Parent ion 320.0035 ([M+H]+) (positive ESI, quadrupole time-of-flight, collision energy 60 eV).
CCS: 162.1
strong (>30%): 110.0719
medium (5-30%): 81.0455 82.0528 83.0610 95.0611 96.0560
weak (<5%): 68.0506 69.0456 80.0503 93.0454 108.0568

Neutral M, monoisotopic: 318.9949
Assignment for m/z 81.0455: C4H5N2+
Anyone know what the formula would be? C11H11Cl2N3O2S
Anyone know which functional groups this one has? aniline nitrogen; sulfonamide; benzene ring; pyrazole; aryl chloride
Assigned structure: CN(c1ccn(C)n1)S(=O)(=O)c1cccc(Cl)c1Cl
